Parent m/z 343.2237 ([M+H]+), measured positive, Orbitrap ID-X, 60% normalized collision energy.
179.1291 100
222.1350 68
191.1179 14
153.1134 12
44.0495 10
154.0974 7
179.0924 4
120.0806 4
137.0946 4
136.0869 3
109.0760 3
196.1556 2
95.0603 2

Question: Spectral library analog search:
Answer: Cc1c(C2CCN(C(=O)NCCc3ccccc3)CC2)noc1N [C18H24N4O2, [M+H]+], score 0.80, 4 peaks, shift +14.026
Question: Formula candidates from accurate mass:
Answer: C18H26N6O (-1.1 ppm), C23H28F2 (+1.5 ppm), C10H28ClFN10 (-2.0 ppm); 12 CHNOPSFCl formulas within 5 ppm
Question: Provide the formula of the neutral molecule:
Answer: C18H26N6O
Question: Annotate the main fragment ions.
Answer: 222.1350 C10H16N5O+; 191.1179 C11H15N2O+; 179.1291 C9H15N4+; 153.1134 C7H13N4+; 44.0495 C2H6N+
Question: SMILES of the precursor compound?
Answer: Cc1cc(N(C)C)nc(NCCNC(=O)Nc2ccc(C)c(C)c2)n1
